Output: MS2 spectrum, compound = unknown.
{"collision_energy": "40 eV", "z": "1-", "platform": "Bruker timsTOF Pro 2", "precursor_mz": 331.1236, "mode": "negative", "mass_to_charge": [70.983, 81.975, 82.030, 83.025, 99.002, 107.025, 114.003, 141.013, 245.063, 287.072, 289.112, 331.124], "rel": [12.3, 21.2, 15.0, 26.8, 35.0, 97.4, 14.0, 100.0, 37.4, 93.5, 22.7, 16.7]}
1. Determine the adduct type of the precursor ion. [M-H]-
2. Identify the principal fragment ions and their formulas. 289.112 C14H17N4OS-; 287.072 C14H13N3O2S-; 141.013 C5H5N2OS-; 114.003 C4H4NOS-; 99.002 C3H3N2S-; 81.975 C3NS-
3. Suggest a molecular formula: C16H20N4O2S
4. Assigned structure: CC(=O)Nc1nc(C(=O)Nc2ccc(CN(C)C)c(C)c2)cs1
